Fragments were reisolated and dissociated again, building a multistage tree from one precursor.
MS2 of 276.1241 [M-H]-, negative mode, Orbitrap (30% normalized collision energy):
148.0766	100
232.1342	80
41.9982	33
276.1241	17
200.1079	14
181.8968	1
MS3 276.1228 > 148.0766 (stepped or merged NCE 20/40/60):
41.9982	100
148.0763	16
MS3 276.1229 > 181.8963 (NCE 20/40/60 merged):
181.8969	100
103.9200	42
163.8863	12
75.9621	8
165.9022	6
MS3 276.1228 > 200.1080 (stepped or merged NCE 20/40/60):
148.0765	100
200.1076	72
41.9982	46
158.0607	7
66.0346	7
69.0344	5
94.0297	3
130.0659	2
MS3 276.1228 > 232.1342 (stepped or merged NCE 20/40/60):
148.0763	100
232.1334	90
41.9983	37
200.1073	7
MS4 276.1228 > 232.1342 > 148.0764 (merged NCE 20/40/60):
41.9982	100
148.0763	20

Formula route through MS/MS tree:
C15H18NO4- -(C6H8O3)-> C9H10NO-
C15H18NO4- -(C2H4O3)-> C13H14NO-
C15H18NO4- -(CO2)-> C14H18NO2- -(C5H8O)-> C9H10NO-
1. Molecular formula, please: C15H19NO4
2. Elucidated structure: CCc1ccccc1C(=O)N1CCC(OC)(C(=O)O)C1
